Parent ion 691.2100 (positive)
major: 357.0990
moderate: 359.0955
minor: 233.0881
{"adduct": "[2M+Na]+", "formula": "C15H18N4O3S", "instrument": "Bruker timsTOF Pro 2", "collision_energy": "40 eV", "ccs": "240.1"}
